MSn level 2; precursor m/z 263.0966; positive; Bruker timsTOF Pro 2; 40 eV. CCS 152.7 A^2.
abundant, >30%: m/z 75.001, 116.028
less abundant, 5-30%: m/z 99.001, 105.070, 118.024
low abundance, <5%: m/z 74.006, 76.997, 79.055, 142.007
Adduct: [M+H]+
Provide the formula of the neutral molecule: C12H14N4OS
Main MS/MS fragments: 116.028 C3H6N3S+; 105.070 C8H9+; 99.001 C3H3N2S+
How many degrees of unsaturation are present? 8
Output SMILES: Cc1nnc(NC(=O)NCCc2ccccc2)s1
Putative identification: 3-(5-methyl-1,3,4-thiadiazol-2-yl)-1-(2-phenylethyl)urea
